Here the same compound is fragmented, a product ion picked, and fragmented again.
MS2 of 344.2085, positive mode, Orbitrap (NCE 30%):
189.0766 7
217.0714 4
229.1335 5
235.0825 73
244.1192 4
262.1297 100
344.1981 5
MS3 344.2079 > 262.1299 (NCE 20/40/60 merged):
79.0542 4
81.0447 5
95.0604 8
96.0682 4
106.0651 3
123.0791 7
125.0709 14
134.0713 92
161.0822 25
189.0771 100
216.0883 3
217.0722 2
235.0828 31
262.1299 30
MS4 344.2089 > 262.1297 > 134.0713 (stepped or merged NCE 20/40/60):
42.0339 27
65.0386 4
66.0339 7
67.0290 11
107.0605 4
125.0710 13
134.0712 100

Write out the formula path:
C18H26N5O2+ -(C6H10)-> C12H16N5O2+ -(C5H8N2O2)-> C7H8N3+
- Identify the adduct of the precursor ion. [M+H]+
- Deduce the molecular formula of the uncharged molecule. C18H25N5O2
- Report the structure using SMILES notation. CCN(C(=O)c1cc(=O)n(-c2nc(C)cc(C)n2)[nH]1)C1CCCCC1
